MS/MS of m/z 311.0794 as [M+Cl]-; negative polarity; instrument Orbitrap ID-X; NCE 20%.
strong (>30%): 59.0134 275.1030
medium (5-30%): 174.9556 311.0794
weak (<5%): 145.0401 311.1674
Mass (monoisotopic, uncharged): 276.1110
Molecular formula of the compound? C14H16N2O4
What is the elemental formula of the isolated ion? C14H16ClN2O4-
Key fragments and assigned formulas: 275.1030 C14H15N2O4-; 145.0401 C8H5N2O-; 59.0134 C2H3O2-
Precursor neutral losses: ClH (hydrogen chloride) to 275.1030
Structural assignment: CC(=O)N(O)C1c2cc(C#N)ccc2OC(C)(C)C1O
